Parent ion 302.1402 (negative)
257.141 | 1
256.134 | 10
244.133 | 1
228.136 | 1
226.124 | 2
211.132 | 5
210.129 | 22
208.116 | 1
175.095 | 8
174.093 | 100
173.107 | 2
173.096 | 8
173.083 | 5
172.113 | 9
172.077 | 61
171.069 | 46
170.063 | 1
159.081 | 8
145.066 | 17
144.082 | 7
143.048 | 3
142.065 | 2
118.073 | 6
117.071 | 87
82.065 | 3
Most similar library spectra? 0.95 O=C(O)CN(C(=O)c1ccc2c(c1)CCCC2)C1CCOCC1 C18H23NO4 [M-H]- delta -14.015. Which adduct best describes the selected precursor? [M-H]-. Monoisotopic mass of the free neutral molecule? 303.1471. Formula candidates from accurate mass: C10H21N7O2S (-0.9 ppm), C8H23FN5O4P (+1.0 ppm), C17H21NO4 (+1.4 ppm), C14H22FNO5 (-2.4 ppm), C18H17N5 (-3.0 ppm); 23 CHNOPSFCl formulas within 10 ppm. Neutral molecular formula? C17H21NO4. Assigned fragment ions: 256.134 C16H18NO2-; 210.129 C15H16N-; 174.093 C11H12NO-; 172.113 C12H14N-; 172.077 C11H10NO-; 171.069 C11H9NO-; 145.066 C10H9O-; 117.071 C9H9-. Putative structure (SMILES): O=C(O)CN(C(=O)c1ccc2c(c1)CCC2)C1CCOCC1. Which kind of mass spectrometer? Bruker timsTOF Pro 2. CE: 40 eV. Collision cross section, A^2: 180.7.
